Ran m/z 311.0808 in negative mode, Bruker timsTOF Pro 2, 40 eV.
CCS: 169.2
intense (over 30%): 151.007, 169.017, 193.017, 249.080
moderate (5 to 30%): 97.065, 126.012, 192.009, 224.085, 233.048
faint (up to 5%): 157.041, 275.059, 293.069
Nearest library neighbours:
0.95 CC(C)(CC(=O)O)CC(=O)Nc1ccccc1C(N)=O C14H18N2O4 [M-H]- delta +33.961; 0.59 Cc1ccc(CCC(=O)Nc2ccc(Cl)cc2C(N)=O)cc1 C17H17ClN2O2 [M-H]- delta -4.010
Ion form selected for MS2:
[M-H]-
If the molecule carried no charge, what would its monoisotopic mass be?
312.0877
Best-fit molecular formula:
C14H17ClN2O4
Give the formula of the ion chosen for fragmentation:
C14H16ClN2O4-
Interpreted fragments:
249.080 C13H14ClN2O-; 233.048 C12H10ClN2O-; 224.085 C12H15ClNO-; 193.017 C9H6ClN2O-; 169.017 C7H6ClN2O-; 151.007 C7H4ClN2-; 126.012 C6H5ClN-; 97.065 C6H9O-
Count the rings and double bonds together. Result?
7
Title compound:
4-[(2-carbamoyl-4-chlorophenyl)carbamoyl]-3,3-dimethylbutanoic acid
Predicted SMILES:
CC(C)(CC(=O)O)CC(=O)Nc1ccc(Cl)cc1C(N)=O
